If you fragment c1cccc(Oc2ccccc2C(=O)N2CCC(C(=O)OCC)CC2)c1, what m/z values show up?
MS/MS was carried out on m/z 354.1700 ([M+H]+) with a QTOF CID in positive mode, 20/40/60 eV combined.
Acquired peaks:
**INTENSE, >30%** 197.0604 [C13H9O2+]
**MODERATE, 5-30%** 115.0546 141.0705 [C11H9+] 354.1707 [C21H24NO4+]
